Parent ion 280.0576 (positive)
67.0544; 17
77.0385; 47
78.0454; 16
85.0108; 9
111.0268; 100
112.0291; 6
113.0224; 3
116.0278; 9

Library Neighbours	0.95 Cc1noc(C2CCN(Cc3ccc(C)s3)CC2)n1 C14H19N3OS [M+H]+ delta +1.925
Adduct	[M+H-NH3]+
Candidate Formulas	C12H8N8O2 (-0.5 ppm), C6H15F3N4O4S (+0.9 ppm), C12H16N4OS2 (+1.1 ppm), C13H17N2O2PS (+6.9 ppm), C13H19Cl2FO2 (+7.6 ppm); 53 CHNOPSFCl formulas within 10 ppm
Formula	C12H16N4OS2
Fragments	116.0278 C3H6N3S+, 111.0268 C6H7S+, 85.0108 C4H5S+
Smiles	Cc1nnc(SCCC(N)=O)n1CCc1cccs1
Instrument	Bruker timsTOF Pro 2
Collision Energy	60 eV
Ccs	152.3
